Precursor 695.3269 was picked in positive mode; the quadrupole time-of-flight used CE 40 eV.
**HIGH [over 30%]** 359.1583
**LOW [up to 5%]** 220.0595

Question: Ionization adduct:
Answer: [2M+Na]+
Question: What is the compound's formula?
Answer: C17H24N2O5
Question: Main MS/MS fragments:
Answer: 359.1583 C17H24N2NaO5+
Question: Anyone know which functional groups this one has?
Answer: carboxylic acid; amide; furan
Question: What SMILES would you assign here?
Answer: C1CCCC(NC(=O)CCCNC(=O)c2ccco2)C(C(=O)O)C1
